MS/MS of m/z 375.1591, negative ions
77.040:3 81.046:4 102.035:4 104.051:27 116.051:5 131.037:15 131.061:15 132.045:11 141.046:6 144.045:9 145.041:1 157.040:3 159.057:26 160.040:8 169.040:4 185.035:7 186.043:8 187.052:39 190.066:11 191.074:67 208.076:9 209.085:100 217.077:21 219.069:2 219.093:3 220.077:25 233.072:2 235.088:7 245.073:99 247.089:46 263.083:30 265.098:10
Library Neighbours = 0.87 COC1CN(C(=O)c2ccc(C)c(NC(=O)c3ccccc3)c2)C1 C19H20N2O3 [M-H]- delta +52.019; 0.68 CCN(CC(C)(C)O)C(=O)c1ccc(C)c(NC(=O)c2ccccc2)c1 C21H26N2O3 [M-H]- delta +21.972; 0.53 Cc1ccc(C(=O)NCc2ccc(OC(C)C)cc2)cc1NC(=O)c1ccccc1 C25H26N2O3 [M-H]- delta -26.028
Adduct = [M-H]-
Formula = C20H20N6O2
Precursor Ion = C20H19N6O2-
Fragments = 247.089 C16H11N2O-; 191.074 C14H9N-; 187.052 C10H7N2O2-
Groups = amide, benzene ring
Smiles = C1CC1n1nnnc1CNC(=O)c1ccc(C)c(NC(=O)c2ccccc2)c1
Instrument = Bruker timsTOF Pro 2
Collision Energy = 60 eV
Ccs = 191.9
